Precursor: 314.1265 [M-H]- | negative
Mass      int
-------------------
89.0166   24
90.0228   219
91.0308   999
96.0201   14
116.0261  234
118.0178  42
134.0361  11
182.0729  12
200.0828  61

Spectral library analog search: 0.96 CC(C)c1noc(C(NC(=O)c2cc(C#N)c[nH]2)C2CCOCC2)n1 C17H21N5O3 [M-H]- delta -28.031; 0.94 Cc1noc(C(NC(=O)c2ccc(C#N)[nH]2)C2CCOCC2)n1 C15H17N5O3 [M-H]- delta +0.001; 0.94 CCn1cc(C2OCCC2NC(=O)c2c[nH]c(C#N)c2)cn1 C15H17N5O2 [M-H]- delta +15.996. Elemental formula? C15H17N5O3. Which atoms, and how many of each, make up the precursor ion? C15H16N5O3-. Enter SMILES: Cc1noc(C(NC(=O)c2cc(C#N)c[nH]2)C2CCOCC2)n1. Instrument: Bruker timsTOF Pro 2. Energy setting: 60 eV. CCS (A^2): 182.1.
